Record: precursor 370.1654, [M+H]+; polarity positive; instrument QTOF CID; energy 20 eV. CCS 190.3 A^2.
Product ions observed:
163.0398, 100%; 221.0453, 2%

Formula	C21H23NO5
Precursor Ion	C21H24NO5+
Groups	ester; amide; benzene ring
Smiles	CC(CCc1ccccc1)NC(=O)COC(=O)c1ccc2c(c1)OCCO2
